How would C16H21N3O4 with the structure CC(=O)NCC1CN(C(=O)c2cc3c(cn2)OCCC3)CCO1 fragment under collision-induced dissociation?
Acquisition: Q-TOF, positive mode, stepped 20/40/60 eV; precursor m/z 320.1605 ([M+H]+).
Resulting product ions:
mz[77.039] = 6, mz[79.055] = 8, mz[134.061] = 100, mz[141.103] = 5, mz[152.071] = 8, mz[161.074] = 3, mz[162.056] = 32, mz[180.066] = 3, mz[205.098] = 8, mz[261.124] = 3, mz[278.151] = 7, mz[320.161] = 88
Collision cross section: 172.2
